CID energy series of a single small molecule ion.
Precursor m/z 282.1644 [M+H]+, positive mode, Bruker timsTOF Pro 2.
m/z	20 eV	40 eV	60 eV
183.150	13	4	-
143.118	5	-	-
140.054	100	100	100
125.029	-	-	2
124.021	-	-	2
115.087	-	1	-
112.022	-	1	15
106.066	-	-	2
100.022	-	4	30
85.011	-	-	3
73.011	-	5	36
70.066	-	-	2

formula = C14H23N3OS
smiles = Cc1cnc(C(C)(C)NCC(=O)NC2CCCC2)s1
